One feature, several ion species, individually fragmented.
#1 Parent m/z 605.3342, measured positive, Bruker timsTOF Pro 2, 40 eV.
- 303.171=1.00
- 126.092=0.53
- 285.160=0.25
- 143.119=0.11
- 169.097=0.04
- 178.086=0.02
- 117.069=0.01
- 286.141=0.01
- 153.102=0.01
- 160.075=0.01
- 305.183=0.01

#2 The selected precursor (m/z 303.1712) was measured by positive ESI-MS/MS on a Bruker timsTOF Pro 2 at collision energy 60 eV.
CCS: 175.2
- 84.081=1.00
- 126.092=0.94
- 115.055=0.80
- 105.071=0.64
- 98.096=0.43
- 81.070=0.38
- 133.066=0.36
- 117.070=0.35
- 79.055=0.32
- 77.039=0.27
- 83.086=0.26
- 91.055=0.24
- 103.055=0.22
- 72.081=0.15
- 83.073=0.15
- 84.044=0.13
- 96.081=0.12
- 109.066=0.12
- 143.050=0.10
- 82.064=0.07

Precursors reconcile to 302.1635 from 605.3342 as [2M+H]+, 302.1639 from 303.1712 as [M+H]+.
Which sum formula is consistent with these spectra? C17H22N2O3. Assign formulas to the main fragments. from the [2M+H]+ precursor, 303.171 C17H23N2O3+, 285.160 C17H21N2O2+, 169.097 C8H13N2O2+, 143.119 C7H15N2O+, 126.092 C7H12NO+. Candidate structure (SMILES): CC1(C)NC(=O)CCC1NC(=O)C1(O)Cc2ccccc2C1. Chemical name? N-(2,2-dimethyl-6-oxopiperidin-3-yl)-2-hydroxy-2,3-dihydro-1H-indene-2-carboxamide.
